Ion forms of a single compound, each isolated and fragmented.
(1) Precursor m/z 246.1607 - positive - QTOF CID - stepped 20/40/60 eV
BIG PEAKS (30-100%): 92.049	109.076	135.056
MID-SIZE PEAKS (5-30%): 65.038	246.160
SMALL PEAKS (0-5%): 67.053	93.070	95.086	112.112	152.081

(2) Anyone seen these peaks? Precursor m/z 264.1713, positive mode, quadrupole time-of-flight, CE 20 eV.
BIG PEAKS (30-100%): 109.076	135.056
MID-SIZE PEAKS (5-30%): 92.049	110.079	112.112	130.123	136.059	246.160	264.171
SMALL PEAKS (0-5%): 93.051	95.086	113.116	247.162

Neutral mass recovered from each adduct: 263.1640 from 246.1607 as [M+H-H2O]+, 263.1640 from 264.1713 as [M+H]+.
Q: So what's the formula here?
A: C14H21N3O2
Q: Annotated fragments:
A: from the [M+H]+ precursor, 246.160 C14H20N3O+; 135.056 C7H7N2O+; 112.112 C7H14N+; 109.076 C6H9N2+; 92.049 C6H6N+
Q: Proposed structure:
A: O=C(NCc1ccccn1)NCC1(O)CCCCC1
